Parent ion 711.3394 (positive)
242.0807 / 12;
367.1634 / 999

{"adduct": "[2M+Na]+", "formula": "C19H24N2O4", "smiles": "O=C(O)CC1CCCN(C(=O)CCC2Cc3ccccc3NC2=O)C1", "instrument": "Bruker timsTOF Pro 2", "collision_energy": "60 eV", "ccs": "260.0"}
